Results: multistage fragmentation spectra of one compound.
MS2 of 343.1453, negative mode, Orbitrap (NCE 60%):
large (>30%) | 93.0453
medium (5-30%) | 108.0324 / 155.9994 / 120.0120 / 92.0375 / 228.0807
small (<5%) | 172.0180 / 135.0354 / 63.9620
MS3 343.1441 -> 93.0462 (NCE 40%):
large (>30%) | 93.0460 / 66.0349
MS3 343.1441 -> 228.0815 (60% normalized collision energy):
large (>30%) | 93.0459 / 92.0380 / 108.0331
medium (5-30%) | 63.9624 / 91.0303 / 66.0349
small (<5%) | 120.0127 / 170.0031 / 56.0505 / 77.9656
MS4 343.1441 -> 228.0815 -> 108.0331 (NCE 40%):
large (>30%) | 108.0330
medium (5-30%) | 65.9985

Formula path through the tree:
C14H23N4O4S- -(C9H18N2O4S)-> C5H5N2-
C14H23N4O4S- -(C5H9NO2)-> C9H14N3O2S-
{"adduct": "[M-H]-", "formula": "C14H24N4O4S", "smiles": "CCC(CO)NC(=O)Nc1ccc(S(=O)(=O)NC(C)(C)C)cn1"}
